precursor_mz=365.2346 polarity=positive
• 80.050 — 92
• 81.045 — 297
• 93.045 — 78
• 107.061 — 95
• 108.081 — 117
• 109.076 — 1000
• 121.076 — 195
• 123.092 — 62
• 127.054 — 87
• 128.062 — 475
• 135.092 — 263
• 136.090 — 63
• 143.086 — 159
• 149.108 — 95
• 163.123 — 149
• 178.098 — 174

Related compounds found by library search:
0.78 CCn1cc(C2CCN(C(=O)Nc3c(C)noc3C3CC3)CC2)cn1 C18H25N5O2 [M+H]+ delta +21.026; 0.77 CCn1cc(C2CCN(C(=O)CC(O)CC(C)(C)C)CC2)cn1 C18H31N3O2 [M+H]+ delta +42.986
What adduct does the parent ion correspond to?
[M+H]+
Which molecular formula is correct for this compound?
C22H28N4O
Ion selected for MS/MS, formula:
C22H29N4O+
What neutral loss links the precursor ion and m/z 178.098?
C13H17N
Predicted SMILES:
CCn1cc(C2CCN(C(=O)NC3C4CCc5ccccc5C43)CC2)cn1
Name:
N-{1H,1aH,2H,3H,7bH-cyclopropa[a]naphthalen-1-yl}-4-(1-ethyl-1H-pyrazol-4-yl)piperidine-1-carboxamide
Instrument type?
Bruker timsTOF Pro 2
CE:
60 eV
CCS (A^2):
179.7
